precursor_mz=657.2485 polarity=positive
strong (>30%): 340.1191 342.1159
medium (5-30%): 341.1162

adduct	[2M+Na]+
formula	C17H20ClN3O
instrument	Bruker timsTOF Pro 2
collision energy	40 eV
ccs	248.0
